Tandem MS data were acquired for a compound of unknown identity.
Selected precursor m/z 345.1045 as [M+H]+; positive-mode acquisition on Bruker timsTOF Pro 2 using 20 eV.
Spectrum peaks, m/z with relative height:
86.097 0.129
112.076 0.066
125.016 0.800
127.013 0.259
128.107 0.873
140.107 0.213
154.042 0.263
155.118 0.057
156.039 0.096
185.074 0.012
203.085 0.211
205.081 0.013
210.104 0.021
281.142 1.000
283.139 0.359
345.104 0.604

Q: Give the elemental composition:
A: C15H21ClN2O3S
Q: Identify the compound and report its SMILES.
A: O=C(CCNS(=O)(=O)Cc1ccccc1Cl)N1CCCCC1
